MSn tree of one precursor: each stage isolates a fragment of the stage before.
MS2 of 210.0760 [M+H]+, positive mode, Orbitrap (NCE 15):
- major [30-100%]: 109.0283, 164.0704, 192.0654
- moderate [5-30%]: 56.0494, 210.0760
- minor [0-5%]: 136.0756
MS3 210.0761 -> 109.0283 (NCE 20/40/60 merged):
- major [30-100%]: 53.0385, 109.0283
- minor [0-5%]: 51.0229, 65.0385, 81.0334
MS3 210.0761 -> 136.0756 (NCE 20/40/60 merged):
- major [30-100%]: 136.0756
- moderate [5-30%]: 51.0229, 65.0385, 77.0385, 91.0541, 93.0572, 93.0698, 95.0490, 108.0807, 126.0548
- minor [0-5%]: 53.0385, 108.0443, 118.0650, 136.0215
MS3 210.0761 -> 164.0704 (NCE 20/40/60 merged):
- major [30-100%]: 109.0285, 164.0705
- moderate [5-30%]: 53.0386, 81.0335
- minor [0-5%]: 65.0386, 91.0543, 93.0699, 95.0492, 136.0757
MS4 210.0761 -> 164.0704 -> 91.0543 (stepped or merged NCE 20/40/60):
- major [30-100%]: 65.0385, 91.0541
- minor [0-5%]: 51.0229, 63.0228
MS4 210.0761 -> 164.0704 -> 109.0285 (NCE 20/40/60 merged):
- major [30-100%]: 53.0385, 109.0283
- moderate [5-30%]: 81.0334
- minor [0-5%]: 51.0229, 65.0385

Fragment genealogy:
C10H12NO4+ -(C4H7NO2)-> C6H5O2+
C10H12NO4+ -(C2H2O3)-> C8H10NO+
C10H12NO4+ -(CH2O2)-> C9H10NO2+ -(C3H5N)-> C6H5O2+
Q: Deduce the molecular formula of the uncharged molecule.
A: C10H11NO4
Q: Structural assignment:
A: Cc1ccoc1C(=O)NC1(C(=O)O)CC1
